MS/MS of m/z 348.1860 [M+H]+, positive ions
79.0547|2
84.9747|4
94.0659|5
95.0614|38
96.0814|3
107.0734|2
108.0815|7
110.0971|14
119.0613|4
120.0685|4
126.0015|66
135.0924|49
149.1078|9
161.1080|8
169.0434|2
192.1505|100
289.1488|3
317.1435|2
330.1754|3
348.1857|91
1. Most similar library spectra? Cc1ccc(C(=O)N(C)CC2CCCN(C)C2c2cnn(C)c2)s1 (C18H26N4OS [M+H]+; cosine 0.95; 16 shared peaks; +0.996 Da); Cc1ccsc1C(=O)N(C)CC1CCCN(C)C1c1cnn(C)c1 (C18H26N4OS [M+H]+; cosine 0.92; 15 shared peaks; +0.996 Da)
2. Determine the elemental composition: C17H25N5OS
3. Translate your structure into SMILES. c1(C)nscc1C(=O)N(C)CC1CCCN(C)C1c1cnn(C)c1
4. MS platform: Bruker timsTOF Pro 2
5. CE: stepped 20/40/60 eV
6. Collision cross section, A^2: 184.9
